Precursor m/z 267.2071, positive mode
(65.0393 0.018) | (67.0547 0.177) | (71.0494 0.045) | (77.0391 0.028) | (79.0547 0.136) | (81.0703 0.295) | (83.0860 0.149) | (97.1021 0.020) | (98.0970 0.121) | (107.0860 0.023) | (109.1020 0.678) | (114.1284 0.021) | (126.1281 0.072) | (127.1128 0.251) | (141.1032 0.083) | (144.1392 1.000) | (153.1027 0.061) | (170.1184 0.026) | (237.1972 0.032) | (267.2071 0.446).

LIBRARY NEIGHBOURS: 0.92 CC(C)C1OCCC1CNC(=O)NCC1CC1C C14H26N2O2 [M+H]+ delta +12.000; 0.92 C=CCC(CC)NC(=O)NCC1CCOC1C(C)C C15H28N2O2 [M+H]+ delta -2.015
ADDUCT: [M+H]+
CANDIDATE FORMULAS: C8H26N8S (-1.1 ppm), C15H26N2O2 (+1.5 ppm), C12H27FN2O3 (-2.8 ppm), C10H27ClN6 (+4.7 ppm); 5 CHNOPSFCl formulas within 10 ppm
FORMULA: C15H26N2O2
SMILES: CC(C)C1OCCC1CNC(=O)NC1CC=CCC1
INSTRUMENT: Bruker timsTOF Pro 2
COLLISION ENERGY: stepped 20/40/60 eV
CCS: 166.3
